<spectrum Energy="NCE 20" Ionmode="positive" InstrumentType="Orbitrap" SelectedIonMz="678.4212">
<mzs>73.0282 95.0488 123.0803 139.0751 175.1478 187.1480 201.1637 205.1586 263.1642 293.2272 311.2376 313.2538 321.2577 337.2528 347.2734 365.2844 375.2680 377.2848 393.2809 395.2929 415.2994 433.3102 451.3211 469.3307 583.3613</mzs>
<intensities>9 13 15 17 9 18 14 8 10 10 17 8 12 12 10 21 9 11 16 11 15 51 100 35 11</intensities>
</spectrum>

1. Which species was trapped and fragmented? [M+NH4]+
2. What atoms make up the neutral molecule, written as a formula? C37H56O10
3. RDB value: 10
4. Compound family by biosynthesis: Terpenoids > Triterpenoids
5. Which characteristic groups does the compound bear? ester, alcohol, glycoside, epoxide, steroid-type tetracycle
6. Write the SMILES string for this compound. CC(=O)OC1CC23CC24CCC(OC2OCC(O)C(O)C2O)C(C)(C)C4CCC3C2(C)CC3OC4(CC(C)C3C12C)OCC1(C)OC14
